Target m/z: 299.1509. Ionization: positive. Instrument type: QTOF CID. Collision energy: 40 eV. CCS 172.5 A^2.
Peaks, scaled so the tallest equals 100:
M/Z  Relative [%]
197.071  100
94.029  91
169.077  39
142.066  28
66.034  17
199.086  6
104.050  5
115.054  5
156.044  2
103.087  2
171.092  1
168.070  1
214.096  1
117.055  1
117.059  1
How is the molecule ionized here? [M+H]+. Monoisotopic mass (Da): 298.1430. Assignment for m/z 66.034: C4H4N+. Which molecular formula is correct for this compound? C16H18N4O2. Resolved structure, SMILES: c1(C(=O)N(CC)CC(N)=O)cnc(-c2ccccc2)nc1C. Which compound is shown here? 2-[N-ethyl-1-(4-methyl-2-phenylpyrimidin-5-yl)formamido]acetamide.
